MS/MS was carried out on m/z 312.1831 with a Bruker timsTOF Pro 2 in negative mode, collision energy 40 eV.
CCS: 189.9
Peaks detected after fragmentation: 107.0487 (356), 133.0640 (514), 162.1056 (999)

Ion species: [M-H]-
Mass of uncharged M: 313.1903
Which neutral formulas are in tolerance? C17H23N5O (+0.4 ppm), C16H27NO5 (+4.6 ppm), C15H28N3O2P (-4.9 ppm), C10H28N5O4P (+7.9 ppm); 18 CHNOPSFCl formulas within 10 ppm
Based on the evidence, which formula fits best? C17H23N5O
Main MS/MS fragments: 162.1056 C9H12N3-
Which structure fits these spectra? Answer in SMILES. Cc1ccc(CNC(=O)Nc2ccc(N3CCCC3)nc2)n1C
